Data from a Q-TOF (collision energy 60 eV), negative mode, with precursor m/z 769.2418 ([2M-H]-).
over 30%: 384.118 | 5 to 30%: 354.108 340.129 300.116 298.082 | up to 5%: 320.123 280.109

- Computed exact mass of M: 385.1249
- Which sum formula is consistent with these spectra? C17H18F3N3O4
- Best-matching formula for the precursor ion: C34H35F6N6O8-
- Main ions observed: 384.118 C17H17F3N3O4-
- Assigned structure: O=C(O)C1CC(=O)N(C2CCN(C(=O)c3ncccc3C(F)(F)F)CC2)C1
